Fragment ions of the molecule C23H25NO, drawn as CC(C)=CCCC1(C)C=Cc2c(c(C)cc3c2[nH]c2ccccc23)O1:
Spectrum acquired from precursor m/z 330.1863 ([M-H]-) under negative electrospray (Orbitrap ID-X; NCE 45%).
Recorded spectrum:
208.0758=984 = C14H10NO-;209.0837=719 = C14H11NO-;220.0760=1000 = C15H10NO-;221.0831=711 = C15H11NO-
